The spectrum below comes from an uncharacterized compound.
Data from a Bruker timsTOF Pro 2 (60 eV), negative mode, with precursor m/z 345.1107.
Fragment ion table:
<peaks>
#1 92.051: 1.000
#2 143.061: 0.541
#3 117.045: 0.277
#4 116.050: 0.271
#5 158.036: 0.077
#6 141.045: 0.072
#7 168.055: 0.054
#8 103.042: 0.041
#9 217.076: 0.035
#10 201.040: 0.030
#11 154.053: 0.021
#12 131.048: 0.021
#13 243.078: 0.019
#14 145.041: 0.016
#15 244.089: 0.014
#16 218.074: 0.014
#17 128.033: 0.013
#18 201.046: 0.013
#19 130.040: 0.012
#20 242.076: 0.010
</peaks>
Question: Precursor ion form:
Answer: [M-H]-
Question: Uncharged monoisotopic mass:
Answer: 346.1178
Question: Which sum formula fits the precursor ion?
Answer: C18H13N6O2-
Question: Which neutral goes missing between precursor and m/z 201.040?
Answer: C9H8N2
Question: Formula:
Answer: C18H14N6O2
Question: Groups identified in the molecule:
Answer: amide; benzene ring; pyrazole
Question: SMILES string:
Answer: [nH]1c(-c2ccc(NC(=O)c3ccn(-c4ccccc4)n3)cc2)n[nH]c1=O
Question: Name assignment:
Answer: N-[4-(5-oxo-4,5-dihydro-1H-1,2,4-triazol-3-yl)phenyl]-1-phenyl-1H-pyrazole-3-carboxamide
